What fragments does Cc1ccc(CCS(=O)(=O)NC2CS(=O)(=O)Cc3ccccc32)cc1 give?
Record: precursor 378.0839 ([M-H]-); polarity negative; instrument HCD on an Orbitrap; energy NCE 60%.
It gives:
61.9698 35 NOS-
63.9617 34 O2S-
64.9695 4 HO2S-
79.9804 100 H2NO2S-
105.0701 5 C8H9-
115.0544 39 C9H7-
132.0808 5 C9H10N-
196.0421 4 C9H10NO2S-
